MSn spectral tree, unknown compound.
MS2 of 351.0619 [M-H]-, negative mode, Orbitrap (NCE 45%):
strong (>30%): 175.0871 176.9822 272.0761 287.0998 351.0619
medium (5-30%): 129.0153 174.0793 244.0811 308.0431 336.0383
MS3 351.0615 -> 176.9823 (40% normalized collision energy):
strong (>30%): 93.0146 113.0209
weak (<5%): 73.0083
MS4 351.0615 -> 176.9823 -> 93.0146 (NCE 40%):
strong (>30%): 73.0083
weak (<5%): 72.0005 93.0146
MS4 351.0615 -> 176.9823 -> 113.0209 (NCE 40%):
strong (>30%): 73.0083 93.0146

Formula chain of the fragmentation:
C16H13F2N2O3S- -(C10H10N2O)-> C6H3F2O2S- -(FHO2S)-> C6H2F-
C16H13F2N2O3S- -(C10H10N2O)-> C6H3F2O2S- -(O2S)-> C6H3F2-
1. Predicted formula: C16H14F2N2O3S
2. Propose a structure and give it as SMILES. CN1C(=O)CCc2cc(NS(=O)(=O)c3cc(F)cc(F)c3)ccc21
